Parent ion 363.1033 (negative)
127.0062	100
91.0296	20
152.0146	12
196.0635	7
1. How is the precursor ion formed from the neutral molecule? [M-H]-
2. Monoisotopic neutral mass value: 364.1102
3. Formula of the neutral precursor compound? C17H18ClFN4O2
4. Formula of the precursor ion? C17H17ClFN4O2-
5. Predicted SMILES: Fc1cc(NC(=O)N2CCN(c3ccncc3Cl)CC2)ccc1OC
6. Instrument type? Orbitrap ID-X
7. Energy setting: NCE 60%
